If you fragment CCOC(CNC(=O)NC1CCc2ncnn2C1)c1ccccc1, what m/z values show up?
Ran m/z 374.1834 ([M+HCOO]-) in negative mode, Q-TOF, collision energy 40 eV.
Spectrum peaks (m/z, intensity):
# m/z;I(rel);Annotation
118.066;999;C8H8N-
137.083;728;C6H9N4-
205.019;277;
116.049;46;
207.015;45;
163.063;39;C7H7N4O-
180.089;37;
282.137;35;C15H16N5O-
81.034;32;C5H5O-
179.040;29;
82.040;27;
120.057;22;C6H6N3-
336.151;21;
CCS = 194.3
